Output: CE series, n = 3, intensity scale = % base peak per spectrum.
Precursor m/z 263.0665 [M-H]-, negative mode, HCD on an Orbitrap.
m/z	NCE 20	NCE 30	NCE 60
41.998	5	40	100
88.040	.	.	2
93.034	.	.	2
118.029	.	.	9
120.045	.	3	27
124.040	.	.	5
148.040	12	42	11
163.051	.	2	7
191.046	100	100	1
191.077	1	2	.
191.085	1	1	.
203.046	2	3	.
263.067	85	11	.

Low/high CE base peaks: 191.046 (C9H7N2O3-) / 41.998 (CNO-).
- Can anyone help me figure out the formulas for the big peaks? 191.046 C9H7N2O3-; 148.040 C8H6NO2-; 120.045 C7H6NO-; 41.998 CNO-
- Which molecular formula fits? C12H12N2O5
- Annotation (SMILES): O=C(O)CCNC(=O)c1ccc2c(c1)OCC(=O)N2
